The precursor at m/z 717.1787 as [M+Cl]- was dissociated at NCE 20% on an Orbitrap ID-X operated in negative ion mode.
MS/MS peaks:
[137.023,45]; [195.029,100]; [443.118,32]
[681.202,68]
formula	C31H38O17
name	Tenuifoliside A
smiles	COc1cc(C=CC(=O)OC2C(O)C(CO)OC2(CO)OC2OC(COC(=O)c3ccc(O)cc3)C(O)C(O)C2O)cc(OC)c1OC
main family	Polygalaceae
